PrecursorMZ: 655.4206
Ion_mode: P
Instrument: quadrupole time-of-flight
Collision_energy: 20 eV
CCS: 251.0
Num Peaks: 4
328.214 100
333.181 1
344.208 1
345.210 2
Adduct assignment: [2M+H]+. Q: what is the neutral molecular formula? C18H25N5O.
